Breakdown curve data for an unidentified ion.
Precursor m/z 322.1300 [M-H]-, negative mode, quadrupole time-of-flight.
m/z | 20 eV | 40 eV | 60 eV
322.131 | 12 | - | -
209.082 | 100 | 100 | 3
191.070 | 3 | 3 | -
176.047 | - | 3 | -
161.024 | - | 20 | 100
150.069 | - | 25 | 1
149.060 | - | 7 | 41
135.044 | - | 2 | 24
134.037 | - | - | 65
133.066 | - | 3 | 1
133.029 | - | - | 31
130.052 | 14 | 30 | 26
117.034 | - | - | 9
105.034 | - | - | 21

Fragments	150.069 C9H10O2-, 149.060 C9H9O2-, 135.044 C8H7O2-, 134.037 C8H6O2-, 133.029 C8H5O2-, 130.052 C5H8NO3-, 105.034 C7H5O-
Formula	C16H21NO6
Smiles	c1(OC)ccc(CCC(=O)N2CCOCC2C(=O)O)cc1OC
Name	4-[3-(3,4-dimethoxyphenyl)propanoyl]morpholine-3-carboxylic acid
